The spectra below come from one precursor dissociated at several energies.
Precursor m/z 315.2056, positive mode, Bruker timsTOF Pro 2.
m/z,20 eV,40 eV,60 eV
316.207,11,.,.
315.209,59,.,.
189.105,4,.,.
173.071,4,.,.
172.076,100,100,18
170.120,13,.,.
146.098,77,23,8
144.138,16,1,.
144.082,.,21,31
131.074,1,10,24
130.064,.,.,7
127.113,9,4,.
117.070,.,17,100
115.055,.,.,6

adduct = [M+H]+
fragments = 172.076 C11H10NO+; 170.120 C9H16NO2+; 146.098 C10H12N+; 144.138 C8H18NO+; 144.082 C10H10N+; 131.074 C9H9N+
formula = C19H26N2O2
smiles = Cc1ccc2[nH]c(C(=O)NCCCC3CCCCO3)cc2c1C
name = 4,5-dimethyl-N-[3-(oxan-2-yl)propyl]-1H-indole-2-carboxamide
